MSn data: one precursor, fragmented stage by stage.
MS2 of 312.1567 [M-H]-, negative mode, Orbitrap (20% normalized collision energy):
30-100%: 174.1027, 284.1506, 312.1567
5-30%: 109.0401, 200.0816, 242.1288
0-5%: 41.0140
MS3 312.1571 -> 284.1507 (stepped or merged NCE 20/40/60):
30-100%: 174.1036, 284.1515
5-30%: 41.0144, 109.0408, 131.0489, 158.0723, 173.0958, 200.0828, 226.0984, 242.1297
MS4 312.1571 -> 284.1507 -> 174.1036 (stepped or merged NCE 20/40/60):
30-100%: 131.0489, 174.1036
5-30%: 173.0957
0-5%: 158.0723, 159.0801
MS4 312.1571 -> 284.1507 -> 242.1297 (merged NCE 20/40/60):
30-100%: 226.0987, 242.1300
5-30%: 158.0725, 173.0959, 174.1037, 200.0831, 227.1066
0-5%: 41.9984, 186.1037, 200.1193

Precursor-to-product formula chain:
C15H18N7O- -(N2)-> C15H18N5O- -(C5H6N2O)-> C10H12N3-
C15H18N7O- -(N2)-> C15H18N5O- -(CH2N2)-> C14H16N3O-
Provide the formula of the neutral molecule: C15H19N7O. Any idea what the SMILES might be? CC(C)c1nc2ccc(NC(=O)CCCn3cnnn3)cc2[nH]1.
